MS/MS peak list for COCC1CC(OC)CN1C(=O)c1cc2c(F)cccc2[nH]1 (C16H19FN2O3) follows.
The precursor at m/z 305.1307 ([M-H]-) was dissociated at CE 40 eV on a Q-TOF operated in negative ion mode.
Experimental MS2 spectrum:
over 30%: 134.041 / 172.075. 5 to 30%: 133.033 / 133.039. up to 5%: 127.004 / 194.103 / 240.049 / 281.075.
CCS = 233.4
